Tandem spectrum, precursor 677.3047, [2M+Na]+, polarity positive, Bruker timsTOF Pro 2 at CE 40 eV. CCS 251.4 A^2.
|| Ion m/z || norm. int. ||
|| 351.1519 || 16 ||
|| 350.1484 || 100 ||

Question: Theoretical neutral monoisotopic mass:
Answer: 327.1583
Question: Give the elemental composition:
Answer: C18H21N3O3
